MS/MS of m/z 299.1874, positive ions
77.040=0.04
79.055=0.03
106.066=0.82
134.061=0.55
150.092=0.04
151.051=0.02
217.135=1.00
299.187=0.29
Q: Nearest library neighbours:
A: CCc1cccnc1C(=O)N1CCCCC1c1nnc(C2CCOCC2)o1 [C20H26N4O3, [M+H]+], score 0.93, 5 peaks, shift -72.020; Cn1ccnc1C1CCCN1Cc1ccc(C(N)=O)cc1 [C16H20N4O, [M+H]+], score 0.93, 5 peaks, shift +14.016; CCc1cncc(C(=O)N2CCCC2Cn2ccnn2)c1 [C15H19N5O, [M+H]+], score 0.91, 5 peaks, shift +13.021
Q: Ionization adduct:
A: [M+H]+
Q: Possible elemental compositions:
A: C14H23FN4O2 (-1.3 ppm), C17H22N4O (+2.6 ppm), C12H22F4N4 (+6.9 ppm), C16H26O5 (+7.0 ppm), C10H19FN10 (+7.7 ppm); 17 CHNOPSFCl formulas within 10 ppm
Q: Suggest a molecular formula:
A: C17H22N4O
Q: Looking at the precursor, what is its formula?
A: C17H23N4O+
Q: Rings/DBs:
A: 9
Q: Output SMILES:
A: Cc1cnn(C2CCCN(Cc3ccc(C(N)=O)cc3)C2)c1
Q: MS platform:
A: Bruker timsTOF Pro 2
Q: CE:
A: 20/40/60 eV combined
Q: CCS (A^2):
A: 175.6
